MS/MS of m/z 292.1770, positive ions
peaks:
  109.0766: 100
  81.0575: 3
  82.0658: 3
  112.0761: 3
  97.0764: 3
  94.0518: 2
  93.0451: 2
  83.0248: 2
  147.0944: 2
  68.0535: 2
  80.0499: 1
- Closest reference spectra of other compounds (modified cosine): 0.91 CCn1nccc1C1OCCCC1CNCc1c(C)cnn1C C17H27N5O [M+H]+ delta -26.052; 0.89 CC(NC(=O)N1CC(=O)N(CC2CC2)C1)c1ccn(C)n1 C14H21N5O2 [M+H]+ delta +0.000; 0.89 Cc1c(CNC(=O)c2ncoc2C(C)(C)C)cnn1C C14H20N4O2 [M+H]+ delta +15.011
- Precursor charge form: [M+H]+
- Anyone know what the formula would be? C14H21N5O2
- Assign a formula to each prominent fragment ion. 112.0761 C6H10NO+, 109.0766 C6H9N2+, 82.0658 C5H8N+, 81.0575 C5H7N+
- Structure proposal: Cc1noc(C2C(C)OCCN2Cc2cnn(C)c2C)n1
- Compound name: (2R,3S)-4-[(1,5-dimethyl-1H-pyrazol-4-yl)methyl]-2-methyl-3-(3-methyl-1,2,4-oxadiazol-5-yl)morpholine
- Which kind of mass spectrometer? Bruker timsTOF Pro 2
- Which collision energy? 60 eV
- Collision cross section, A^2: 163.4
